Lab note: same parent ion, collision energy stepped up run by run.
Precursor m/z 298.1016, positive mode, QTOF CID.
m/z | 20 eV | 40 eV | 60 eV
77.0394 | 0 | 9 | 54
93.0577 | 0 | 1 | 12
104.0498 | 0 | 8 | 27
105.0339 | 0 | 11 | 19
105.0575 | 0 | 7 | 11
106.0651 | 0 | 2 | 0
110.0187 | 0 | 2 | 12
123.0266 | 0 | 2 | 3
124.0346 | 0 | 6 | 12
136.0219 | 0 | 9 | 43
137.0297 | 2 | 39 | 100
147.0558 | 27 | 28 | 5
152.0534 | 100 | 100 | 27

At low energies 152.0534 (C8H10NS+) dominates the spectrum; 137.0297 (C7H7NS+) does so at high energies.
{"adduct": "[M+H]+", "fragments": "152.0534 C8H10NS+, 147.0558 C8H7N2O+, 137.0297 C7H7NS+, 136.0219 C7H6NS+, 124.0346 C7H8S+, 110.0187 C6H6S+, 105.0575 C7H7N+, 104.0498 C7H6N+", "formula": "C16H15N3OS", "smiles": "CSc1cccc(NCc2nnc(-c3ccccc3)o2)c1"}
